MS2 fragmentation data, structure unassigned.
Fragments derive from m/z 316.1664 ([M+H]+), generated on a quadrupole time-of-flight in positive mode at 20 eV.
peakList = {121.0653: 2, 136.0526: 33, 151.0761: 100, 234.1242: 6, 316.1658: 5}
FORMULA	C17H21N3O3
GROUPS	amide, methoxy, benzene ring, pyrazole
SMILES	COc1cccc(Cn2nccc2NC(=O)C2CCC2)c1OC
